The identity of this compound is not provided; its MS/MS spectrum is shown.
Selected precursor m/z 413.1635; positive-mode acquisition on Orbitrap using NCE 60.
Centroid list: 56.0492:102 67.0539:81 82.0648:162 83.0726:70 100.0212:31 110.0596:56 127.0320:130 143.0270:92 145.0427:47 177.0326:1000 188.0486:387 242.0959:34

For [M+H]+ the neutral molecule weighs 413.1635 - 1.0073 = 412.1562.
The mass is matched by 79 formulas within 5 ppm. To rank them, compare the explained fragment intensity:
C13H28N6O5S2 -0.1 ppm, 100%
C11H22F2N10O3S -0.7 ppm, 100%
C21H24N4O3S -1.7 ppm, 100%
C12H26FN8O3PS -1.9 ppm, 100%
Peak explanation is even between C21H24N4O3S and C13H28N6O5S2. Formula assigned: C21H24N4O3S (-1.7 ppm, RDBE 12).
Product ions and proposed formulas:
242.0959 C10H16N3O2S+, loss of C11H9NO
188.0486 C6H10N3O2S+, loss of C15H15NO
145.0427 C5H9N2OS+, loss of C16H16N2O2
143.0270 C5H7N2OS+, loss of C16H18N2O2
110.0596 C6H8NO+, loss of C15H17N3O2S
83.0726 C5H9N+, loss of C16H16N3O3S
82.0648 C5H8N+, loss of C16H17N3O3S
67.0539 C5H7+, loss of C16H18N4O3S
56.0492 C3H6N+, loss of C18H19N3O3S
Pretty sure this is 1-[(1-ETHYL-1H-IMIDAZOL-4-YL)SULFONYL]-N-(NAPHTHALEN-1-YL)PIPERIDINE-4-CARBOXAMIDE, C21H24N4O3S, SMILES CCn1cnc(S(=O)(=O)N2CCC(C(=O)Nc3cccc4ccccc34)CC2)c1.
